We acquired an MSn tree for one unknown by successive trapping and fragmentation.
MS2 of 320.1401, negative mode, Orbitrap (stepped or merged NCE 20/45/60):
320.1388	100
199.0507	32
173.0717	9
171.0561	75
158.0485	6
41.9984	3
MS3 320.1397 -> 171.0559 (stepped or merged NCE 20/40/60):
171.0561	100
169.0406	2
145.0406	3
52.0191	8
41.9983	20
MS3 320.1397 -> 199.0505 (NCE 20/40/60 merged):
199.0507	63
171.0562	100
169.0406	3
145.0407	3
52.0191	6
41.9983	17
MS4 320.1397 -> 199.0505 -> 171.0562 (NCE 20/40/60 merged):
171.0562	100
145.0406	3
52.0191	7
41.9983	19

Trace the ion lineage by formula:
C19H18N3O2- -(C9H11NO)-> C10H7N2O-
C19H18N3O2- -(C8H11N)-> C11H7N2O2- -(CO)-> C10H7N2O-
{"adduct": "[M-H]-", "formula": "C19H19N3O2", "smiles": "CC(NC(=O)CCc1nc2ccccc2c(=O)[nH]1)c1ccccc1"}
